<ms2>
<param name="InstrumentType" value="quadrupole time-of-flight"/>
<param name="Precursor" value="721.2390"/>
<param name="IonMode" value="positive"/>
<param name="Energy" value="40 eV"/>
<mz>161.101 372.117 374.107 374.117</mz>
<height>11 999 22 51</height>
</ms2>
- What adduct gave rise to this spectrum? [2M+Na]+
- What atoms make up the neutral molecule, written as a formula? C17H20FN3O2S
- Which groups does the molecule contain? urea, benzene ring, piperidine, thiazole, aryl fluoride
- Putative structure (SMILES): CC(NC(=O)N1CCC(Oc2ccc(F)cc2)CC1)c1nccs1
